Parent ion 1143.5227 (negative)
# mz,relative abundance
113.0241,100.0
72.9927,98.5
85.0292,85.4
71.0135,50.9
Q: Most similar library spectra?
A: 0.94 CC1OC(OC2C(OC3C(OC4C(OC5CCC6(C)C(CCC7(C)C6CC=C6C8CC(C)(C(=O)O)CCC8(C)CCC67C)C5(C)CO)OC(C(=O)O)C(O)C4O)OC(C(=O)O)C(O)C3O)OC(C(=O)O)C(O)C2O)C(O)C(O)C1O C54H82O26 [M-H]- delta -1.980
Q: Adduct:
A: [M-H]-
Q: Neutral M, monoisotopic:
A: 1144.5302
Q: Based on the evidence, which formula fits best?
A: C55H84O25
Q: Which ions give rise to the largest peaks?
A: 113.0241 C5H5O3-; 85.0292 C4H5O2-; 72.9927 C2HO3-; 71.0135 C3H3O2-
Q: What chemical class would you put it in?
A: Prenol lipids / Terpene glycosides
Q: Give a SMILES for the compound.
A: C1C2C3=CCC4C5(C)CC(O)C(OC6OC(C(=O)O)C(O)C(O)C6O)C(C)(C(=O)O)C5CCC4(C)C3(C)CCC2(C(=O)OC2OC(C)C(OC(C)=O)C(OC3OCC(O)(CO)C3O)C2OC2OC(C)C(O)C(O)C2O)CCC1(C)C
Q: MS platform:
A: Orbitrap ID-X
Q: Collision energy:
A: NCE 60%
